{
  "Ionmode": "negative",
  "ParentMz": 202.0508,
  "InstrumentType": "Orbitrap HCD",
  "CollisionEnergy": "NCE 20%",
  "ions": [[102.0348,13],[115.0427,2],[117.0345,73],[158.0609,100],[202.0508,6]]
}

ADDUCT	[M-H]-
FORMULA	C11H9NO3
SMILES	c1(C(=O)O)c(C)noc1-c1ccccc1
